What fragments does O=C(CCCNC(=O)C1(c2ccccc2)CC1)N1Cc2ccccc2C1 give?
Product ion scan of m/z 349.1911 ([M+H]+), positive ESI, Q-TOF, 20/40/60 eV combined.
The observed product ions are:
big peaks:
349.192,188.107,117.070,115.055
mid-size peaks:
230.118,187.123,146.062,145.065,120.081,91.054
small peaks:
119.049
Collision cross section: 191.9
